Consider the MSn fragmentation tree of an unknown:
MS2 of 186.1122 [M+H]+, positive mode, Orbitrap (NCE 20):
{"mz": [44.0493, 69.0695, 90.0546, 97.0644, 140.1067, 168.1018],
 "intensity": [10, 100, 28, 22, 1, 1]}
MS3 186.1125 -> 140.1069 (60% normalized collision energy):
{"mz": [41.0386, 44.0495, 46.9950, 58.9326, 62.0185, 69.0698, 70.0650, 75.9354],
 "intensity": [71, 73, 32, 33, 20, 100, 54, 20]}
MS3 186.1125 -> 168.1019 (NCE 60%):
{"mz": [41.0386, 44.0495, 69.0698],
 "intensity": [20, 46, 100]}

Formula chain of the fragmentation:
C9H16NO3+ -(CH2O2)-> C8H14NO+
C9H16NO3+ -(H2O)-> C9H14NO2+
- Formula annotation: C9H15NO3
- Connectivity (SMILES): C(C)(NC(=O)C1CCCC1)C(=O)O
